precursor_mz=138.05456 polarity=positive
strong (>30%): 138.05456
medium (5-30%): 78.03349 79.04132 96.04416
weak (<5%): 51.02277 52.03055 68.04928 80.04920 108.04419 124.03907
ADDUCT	[M+H]+
NEUTRAL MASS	137.0477
FORMULA	C7H7NO2
FRAGMENTS	108.04419 C6H6NO+; 96.04416 C5H6NO+; 79.04132 C5H5N+; 78.03349 C5H4N+
CLASS	Organoheterocyclic compounds > Pyridines and derivatives > Pyridinecarboxylic acids and derivatives
SMILES	n1cccc(C(=O)OC)c1
NAME	Methyl nicotinate
REPORTED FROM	Annona muricata
INSTRUMENT	Orbitrap ID-X, MSn scans merged into one pseudo-MS2
COLLISION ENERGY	merged NCE 15/20/40/45/60
